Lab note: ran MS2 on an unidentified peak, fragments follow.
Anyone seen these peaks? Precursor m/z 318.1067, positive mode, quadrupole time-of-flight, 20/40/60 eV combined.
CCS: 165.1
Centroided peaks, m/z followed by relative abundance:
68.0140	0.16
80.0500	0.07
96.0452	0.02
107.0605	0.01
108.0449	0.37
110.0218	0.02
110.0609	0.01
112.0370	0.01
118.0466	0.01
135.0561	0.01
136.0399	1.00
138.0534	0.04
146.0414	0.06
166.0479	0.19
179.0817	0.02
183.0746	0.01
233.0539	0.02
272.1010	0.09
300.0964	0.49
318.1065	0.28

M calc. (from [M+H]+): 318.1067 - 1.0073 = 317.0994 Da
Mass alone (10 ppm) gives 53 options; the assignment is C13H14F3N3O3, error +2.2 ppm, RDBE 7.
Product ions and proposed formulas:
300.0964 C13H13F3N3O2+, loss of water (H2O)
272.1010 C12H13F3N3O+, loss of CH2O2
166.0479 C6H7F3NO+, loss of C7H8N2O2
146.0414 C6H6F2NO+, loss of C7H9FN2O2
138.0534 C5H7F3N+, loss of C8H8N2O3
108.0449 C6H6NO+, loss of C7H9F3N2O2
80.0500 C5H6N+, loss of C8H9F3N2O3
Give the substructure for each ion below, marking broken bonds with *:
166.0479 *C1CCN(CC(F)(F)F)C1=O
108.0449 *c1conc1C1CC1
Hence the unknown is O=C(NC1CCN(CC(F)(F)F)C1=O)c1conc1C1CC1, corresponding to C13H14F3N3O3.
